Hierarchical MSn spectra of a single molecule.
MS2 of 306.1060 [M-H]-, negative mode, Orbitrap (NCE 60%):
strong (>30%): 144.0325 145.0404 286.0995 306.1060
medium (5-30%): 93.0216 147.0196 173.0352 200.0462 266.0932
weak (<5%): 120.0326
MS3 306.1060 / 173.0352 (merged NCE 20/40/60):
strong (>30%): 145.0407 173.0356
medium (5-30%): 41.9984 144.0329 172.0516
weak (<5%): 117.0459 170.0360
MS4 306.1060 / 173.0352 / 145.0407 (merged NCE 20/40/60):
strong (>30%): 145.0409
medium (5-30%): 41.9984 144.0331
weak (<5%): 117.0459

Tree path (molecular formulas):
C15H14F2N3O2-, minus C6H9F2N gives C9H5N2O2-, minus CO gives C8H5N2O-
{"formula": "C15H15F2N3O2", "smiles": "c12ccc(C(=O)N3CCC(C(F)F)CC3)cc1nc[nH]c2=O"}
